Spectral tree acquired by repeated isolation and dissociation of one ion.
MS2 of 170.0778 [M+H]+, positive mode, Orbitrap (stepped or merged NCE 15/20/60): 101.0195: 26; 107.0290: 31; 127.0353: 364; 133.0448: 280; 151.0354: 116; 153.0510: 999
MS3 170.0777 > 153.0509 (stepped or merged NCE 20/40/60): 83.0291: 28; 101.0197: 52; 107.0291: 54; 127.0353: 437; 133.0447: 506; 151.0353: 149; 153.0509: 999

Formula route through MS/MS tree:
C9H10F2N+ -(H3N)-> C9H7F2+
1. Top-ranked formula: C9H9F2N
2. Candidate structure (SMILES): NC1CC1c1ccc(F)c(F)c1
